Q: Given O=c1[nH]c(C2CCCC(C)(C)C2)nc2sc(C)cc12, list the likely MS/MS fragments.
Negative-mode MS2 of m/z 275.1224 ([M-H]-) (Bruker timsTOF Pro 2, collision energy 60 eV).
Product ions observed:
m/e:
94.997; 110.007; 136.994; 138.002; 190.021; 191.029; 205.044; 217.044; 231.061; 259.092; 273.108; 275.123
int:
5; 4; 8; 8; 5; 100; 8; 7; 5; 11; 4; 8
